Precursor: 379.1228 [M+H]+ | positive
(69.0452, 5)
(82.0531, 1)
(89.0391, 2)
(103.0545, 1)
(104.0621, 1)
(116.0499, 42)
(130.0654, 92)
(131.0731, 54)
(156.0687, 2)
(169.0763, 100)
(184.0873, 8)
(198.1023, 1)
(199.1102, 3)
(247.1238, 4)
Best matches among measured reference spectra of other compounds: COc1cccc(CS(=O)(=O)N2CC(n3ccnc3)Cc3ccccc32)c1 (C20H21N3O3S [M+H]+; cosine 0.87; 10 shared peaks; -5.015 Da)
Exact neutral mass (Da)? 378.1150
Possible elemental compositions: C20H18N4O2S (+1.3 ppm), C17H25ClFO4P (-2.1 ppm), C19H22O6S (+4.8 ppm); 142 CHNOPSFCl formulas within 10 ppm
Formula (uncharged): C20H18N4O2S
Proposed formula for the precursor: C20H19N4O2S+
What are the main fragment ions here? 169.0763 C11H9N2+, 131.0731 C9H9N+, 130.0654 C9H8N+
What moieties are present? aniline nitrogen, nitrile, sulfonamide, benzene ring, imidazole
Candidate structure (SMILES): N#Cc1cccc(CS(=O)(=O)N2CC(n3ccnc3)Cc3ccccc32)c1
MS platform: Bruker timsTOF Pro 2
Collision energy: 40 eV
CCS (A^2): 185.9
